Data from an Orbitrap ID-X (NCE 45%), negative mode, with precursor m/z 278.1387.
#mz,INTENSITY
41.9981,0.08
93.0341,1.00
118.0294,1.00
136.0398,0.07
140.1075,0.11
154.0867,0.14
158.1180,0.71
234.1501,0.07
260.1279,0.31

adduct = [M-H]-
neutral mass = 279.1471
precursor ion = C15H20NO4-
fragments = 260.1279 C15H18NO3-; 158.1180 C8H16NO2-; 140.1075 C8H14NO-; 118.0294 C7H4NO-; 93.0341 C6H5O-
neutral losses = H2O (water) to 260.1279
diagnostic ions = 41.9981 = cyanate
formula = C15H21NO4
rdbe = 6
class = Benzenoids > Benzene and substituted derivatives > Benzoic acids and derivatives
groups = carboxylic acid, amide, phenol, benzene ring, long alkyl chain
smiles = C(CCCCCC(=O)O)CNC(=O)c1ccccc1O
name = Salcaprozic acid
